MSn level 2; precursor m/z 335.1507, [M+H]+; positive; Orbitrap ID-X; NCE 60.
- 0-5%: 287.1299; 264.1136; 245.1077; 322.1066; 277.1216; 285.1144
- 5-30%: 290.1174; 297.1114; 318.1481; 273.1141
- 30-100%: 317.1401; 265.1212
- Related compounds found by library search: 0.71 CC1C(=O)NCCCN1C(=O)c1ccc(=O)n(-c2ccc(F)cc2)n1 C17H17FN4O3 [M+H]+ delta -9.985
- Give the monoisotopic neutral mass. 334.1430
- What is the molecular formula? C19H18N4O2
- Precursor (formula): C19H19N4O2+
- Major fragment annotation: 318.1481 C19H18N4O+; 317.1401 C19H17N4O+; 273.1141 C17H13N4+
- Which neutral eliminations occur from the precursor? H2O (water) to 317.1401
- Can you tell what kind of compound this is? Benzenoids > Indanes
- Structure, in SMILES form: OCCn1cc(-c2ccc3c(c2)CCC3=NO)c(-c2ccncc2)n1
